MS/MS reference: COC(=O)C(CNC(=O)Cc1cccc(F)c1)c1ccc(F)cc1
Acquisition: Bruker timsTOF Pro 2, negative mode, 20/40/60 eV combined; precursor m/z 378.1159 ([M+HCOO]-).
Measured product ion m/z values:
**major [>30%]** 135.025,167.052
**moderate [5-30%]** 109.045,152.052
CCS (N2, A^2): 184.4
